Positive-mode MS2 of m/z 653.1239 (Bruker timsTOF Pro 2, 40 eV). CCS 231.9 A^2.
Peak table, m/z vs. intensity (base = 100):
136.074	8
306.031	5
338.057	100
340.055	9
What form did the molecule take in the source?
[2M+Na]+
Molecular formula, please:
C14H15ClFNO4
Output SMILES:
COCC1(C(=O)O)CCCN1C(=O)c1c(F)cccc1Cl
Compound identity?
1-(2-chloro-6-fluorobenzoyl)-2-(methoxymethyl)pyrrolidine-2-carboxylic acid
